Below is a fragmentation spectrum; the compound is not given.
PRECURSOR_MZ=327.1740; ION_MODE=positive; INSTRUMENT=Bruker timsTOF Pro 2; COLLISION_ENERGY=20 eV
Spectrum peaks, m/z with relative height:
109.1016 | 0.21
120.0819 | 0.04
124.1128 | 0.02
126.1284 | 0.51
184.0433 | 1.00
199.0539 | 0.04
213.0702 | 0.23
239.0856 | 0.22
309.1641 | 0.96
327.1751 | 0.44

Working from [M+H]+: M = 327.1740 - 1.0073 = 326.1667 Da.
My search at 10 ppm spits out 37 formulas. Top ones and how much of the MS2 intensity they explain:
C14H20F2N6O +0.2 ppm, 99%
C16H26N2O3S +0.9 ppm, 99%
C11H27ClN6OS +3.6 ppm, 99%
Although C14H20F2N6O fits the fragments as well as C16H26N2O3S does, the formula is C16H26N2O3S (+0.9 ppm, RDBE 5).
Here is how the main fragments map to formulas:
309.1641 C16H25N2O2S+, loss of water (H2O)
239.0856 C11H15N2O2S+, loss of C5H12O
213.0702 C9H13N2O2S+, loss of C7H14O
199.0539 C8H11N2O2S+, loss of C8H16O
184.0433 C8H10NO2S+, loss of C8H17NO
126.1284 C8H16N+, loss of C8H11NO3S
120.0819 C8H10N+, loss of C8H17NO3S
109.1016 C8H13+, loss of C8H14N2O3S
Proposed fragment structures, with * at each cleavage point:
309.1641 *C(C(C)C)C1(CNC(C)c2ccc(S(N)(=O)=O)cc2)CC1
239.0856 *C(NCC1(*)CC1)c1ccc(S(N)(=O)=O)cc1
213.0702 *CNC(C)c1ccc(S(N)(=O)=O)cc1
199.0539 *NC(C)c1ccc(S(N)(=O)=O)cc1
The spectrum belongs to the C16H26N2O3S compound CC(NCC1(C(O)C(C)C)CC1)c1ccc(S(N)(=O)=O)cc1.
